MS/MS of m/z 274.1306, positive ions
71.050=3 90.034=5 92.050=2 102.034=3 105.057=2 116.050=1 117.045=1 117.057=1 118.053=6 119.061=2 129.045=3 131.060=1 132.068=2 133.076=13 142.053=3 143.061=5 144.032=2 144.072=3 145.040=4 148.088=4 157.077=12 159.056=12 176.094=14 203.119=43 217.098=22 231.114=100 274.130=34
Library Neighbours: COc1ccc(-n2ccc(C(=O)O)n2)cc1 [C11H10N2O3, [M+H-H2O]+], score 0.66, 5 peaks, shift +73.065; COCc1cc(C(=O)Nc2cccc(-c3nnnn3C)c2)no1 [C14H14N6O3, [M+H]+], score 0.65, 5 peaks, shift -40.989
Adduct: [M+H]+
Formula: C13H15N5O2
Precursor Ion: C13H16N5O2+
Fragments: 176.094 C8H10N5+, 102.034 C7H4N+, 90.034 C6H4N+
Smiles: Cn1nnnc1-c1cccc(NC(=O)C2CCCO2)c1
Instrument: Bruker timsTOF Pro 2
Collision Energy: 20/40/60 eV combined
Ccs: 165.1
